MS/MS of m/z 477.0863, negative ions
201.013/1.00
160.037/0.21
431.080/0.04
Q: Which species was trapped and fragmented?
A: [M+HCOO]-
Q: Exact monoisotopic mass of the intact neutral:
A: 432.0879
Q: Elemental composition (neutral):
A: C17H16F4N4O3S
Q: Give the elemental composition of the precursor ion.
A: C18H17F4N4O5S-
Q: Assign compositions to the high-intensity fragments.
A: 431.080 C17H15F4N4O3S-
Q: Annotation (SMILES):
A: CN1c2ccc(F)cc2N(CCNC(=O)Nc2ccccc2C(F)(F)F)S1(=O)=O
Q: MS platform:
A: Orbitrap ID-X
Q: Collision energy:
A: NCE 20
